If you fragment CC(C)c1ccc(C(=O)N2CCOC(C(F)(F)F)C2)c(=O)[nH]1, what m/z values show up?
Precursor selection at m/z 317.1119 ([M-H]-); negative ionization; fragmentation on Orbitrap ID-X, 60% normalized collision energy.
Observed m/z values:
	41.9980  3 CNO-
	57.0341  6 C3H5O-
	66.0344  23 C4H4N-
	68.9952  100 CF3-
	84.0449  38 C4H6NO-
	94.0293  20 C5H4NO-
	108.0449  12
	134.0605  5 C8H8NO-
	135.0683  5 C8H9NO-
	136.0761  78 C8H10NO-
	161.0713  3 C9H9N2O-
	163.0633  3 C9H9NO2-
	180.0659  4
	190.0741  4 C10H10N2O2-
	201.1025  7 C12H13N2O-
	205.0976  3 C11H13N2O2-
